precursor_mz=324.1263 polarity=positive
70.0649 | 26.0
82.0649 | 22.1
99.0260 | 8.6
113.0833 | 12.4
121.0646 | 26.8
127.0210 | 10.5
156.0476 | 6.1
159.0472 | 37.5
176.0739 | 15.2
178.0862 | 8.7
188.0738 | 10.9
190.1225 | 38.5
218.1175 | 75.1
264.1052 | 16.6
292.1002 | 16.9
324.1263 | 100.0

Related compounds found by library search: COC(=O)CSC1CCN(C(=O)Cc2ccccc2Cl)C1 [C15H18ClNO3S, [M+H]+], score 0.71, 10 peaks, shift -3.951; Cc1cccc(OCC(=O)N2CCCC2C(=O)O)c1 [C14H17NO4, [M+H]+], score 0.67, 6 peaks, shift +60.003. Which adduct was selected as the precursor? [M+H]+. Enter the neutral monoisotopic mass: 323.1191. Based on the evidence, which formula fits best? C16H21NO4S. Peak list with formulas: 292.1002 C15H18NO3S+, 264.1052 C14H18NO2S+, 218.1175 C13H16NO2+, 190.1225 C12H16NO+, 159.0472 C7H11O2S+, 121.0646 C8H9O+, 82.0649 C5H8N+, 70.0649 C4H8N+. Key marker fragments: 70.0649 = pyrrolinium (proline/pyrrolidine immonium). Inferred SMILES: C1C(SCC(=O)OC)CCN1C(=O)COc1ccc(C)cc1. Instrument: Orbitrap ID-X. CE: 20% (normalized).
